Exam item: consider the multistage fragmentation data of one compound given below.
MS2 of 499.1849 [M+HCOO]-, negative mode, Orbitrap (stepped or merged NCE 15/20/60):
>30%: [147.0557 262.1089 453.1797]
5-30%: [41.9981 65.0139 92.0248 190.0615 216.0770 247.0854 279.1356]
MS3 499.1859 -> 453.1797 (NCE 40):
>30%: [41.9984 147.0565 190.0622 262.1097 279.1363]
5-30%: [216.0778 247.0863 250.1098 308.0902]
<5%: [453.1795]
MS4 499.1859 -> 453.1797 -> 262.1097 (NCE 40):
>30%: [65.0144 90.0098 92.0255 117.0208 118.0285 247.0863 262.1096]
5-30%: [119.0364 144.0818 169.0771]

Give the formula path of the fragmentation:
C25H23N8O4- -(CH2O2)-> C24H21N8O2- -(C9H9N3O2)-> C15H12N5-
Question: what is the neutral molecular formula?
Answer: C24H22N8O2
Question: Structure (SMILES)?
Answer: Cn1c(=O)[nH]c2ccc(C(=O)NCCC3CN(c4ncnc5[nH]ncc45)c4ccccc43)cc21
